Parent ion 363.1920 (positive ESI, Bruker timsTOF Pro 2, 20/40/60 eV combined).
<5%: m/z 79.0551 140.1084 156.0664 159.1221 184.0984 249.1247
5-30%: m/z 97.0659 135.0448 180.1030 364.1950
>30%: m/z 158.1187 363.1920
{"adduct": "[M+H]+", "formula": "C19H26N2O5", "precursor_ion": "C19H27N2O5+", "fragments": "180.1030 C10H14NO2+, 158.1187 C8H16NO2+, 156.0664 C7H10NO3+, 135.0448 C8H7O2+, 97.0659 C6H9O+", "smiles": "C12(CCOCC1)CN(C(=O)NCCC1COc3ccccc3O1)CCO2"}
